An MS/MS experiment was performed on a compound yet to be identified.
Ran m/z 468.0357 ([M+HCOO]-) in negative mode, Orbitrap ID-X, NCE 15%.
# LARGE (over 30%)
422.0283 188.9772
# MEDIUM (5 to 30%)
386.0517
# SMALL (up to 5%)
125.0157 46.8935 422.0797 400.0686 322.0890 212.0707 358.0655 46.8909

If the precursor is [M+HCOO]-, then M = 468.0357 - 44.9982 = 423.0375 Da.
The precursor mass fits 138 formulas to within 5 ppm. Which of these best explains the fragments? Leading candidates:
C19H16Cl2FN3OS 0.0 ppm, 96%
C12H24Cl2N3O3PS2 +0.3 ppm, 96%
C11H12Cl2FN9O4 +0.4 ppm, 96%
C12H15ClF5N5S2 -0.6 ppm, 96%
C19H18ClNO4S2 +2.2 ppm, 96%
Coverage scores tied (C19H18ClNO4S2, C11H12Cl2FN9O4); formula set to C19H18ClNO4S2 (+2.2 ppm, RDBE 11).
Taking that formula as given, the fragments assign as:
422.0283 C19H17ClNO4S2-, loss of formic acid from the adduct (CH2O2)
386.0517 C19H16NO4S2-, loss of CH3ClO2
125.0157 C7H6Cl-, loss of C13H13NO6S2
Annotation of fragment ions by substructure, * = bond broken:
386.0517 *c1ccccc1CS(=O)(=O)Cc1ccc(C(=O)NCCc2cccs2)o1
125.0157 *Cc1ccccc1Cl
What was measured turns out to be O=C(NCCc1cccs1)c1ccc(CS(=O)(=O)Cc2ccccc2Cl)o1, i.e. C19H18ClNO4S2.
